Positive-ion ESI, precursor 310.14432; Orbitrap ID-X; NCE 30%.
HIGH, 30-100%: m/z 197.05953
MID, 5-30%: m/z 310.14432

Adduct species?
[M+H]+
Best-fit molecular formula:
C19H19NO3
Unsaturation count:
11
Propose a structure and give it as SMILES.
c1(Oc2ccccc2)ccc(C(=O)N2C3CCC2COC3)cc1
